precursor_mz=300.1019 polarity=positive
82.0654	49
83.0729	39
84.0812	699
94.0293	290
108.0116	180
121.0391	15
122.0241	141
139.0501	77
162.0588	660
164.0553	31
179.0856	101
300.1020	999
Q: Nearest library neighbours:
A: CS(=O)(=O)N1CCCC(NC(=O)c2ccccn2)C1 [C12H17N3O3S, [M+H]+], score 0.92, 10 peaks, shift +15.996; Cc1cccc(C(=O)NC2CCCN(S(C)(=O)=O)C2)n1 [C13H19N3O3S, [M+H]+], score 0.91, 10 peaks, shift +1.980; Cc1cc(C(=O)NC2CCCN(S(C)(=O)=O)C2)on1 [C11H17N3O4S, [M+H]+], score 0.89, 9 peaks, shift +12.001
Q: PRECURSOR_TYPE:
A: [M+H]+
Q: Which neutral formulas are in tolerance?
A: C12H17N3O4S (+2.2 ppm), C15H16F3NS (-3.1 ppm), C11H19ClFNO5 (+3.5 ppm), C9H15F2N3O6 (+5.8 ppm), C9H21N3O4S2 (-9.1 ppm); 43 CHNOPSFCl formulas within 10 ppm
Q: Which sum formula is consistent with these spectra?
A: C12H17N3O4S
Q: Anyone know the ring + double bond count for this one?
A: 6
Q: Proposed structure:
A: CS(=O)(=O)N1CCC(NC(=O)c2ncccc2O)CC1
Q: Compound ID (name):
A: 3-hydroxy-N-(1-methanesulfonylpiperidin-4-yl)pyridine-2-carboxamide
Q: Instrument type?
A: Bruker timsTOF Pro 2
Q: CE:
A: stepped 20/40/60 eV
Q: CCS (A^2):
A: 159.7
